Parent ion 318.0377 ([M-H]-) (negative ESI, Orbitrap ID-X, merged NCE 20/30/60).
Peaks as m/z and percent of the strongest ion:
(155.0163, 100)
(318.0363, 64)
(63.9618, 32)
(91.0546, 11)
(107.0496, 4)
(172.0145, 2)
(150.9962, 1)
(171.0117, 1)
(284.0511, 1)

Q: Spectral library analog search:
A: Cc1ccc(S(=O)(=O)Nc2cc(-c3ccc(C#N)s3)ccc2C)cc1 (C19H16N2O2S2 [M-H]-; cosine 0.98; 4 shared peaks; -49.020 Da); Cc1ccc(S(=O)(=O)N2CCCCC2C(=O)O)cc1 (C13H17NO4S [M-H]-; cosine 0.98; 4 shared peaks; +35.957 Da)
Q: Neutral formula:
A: C14H13N3O2S2
Q: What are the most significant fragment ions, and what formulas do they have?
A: 63.9618 O2S-
Q: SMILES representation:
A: Cc1ccc(S(=O)(=O)Nc2c(C)ccc3nsnc23)cc1
